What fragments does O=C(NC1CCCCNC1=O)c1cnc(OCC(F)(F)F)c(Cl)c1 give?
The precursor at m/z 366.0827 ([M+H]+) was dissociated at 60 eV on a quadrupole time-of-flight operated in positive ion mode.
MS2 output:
<5%: 111.995 128.973 134.980 141.000 161.991 237.004
5-30%: 72.984 84.081 117.986 181.998 209.994
>30%: 98.987 126.982 237.988
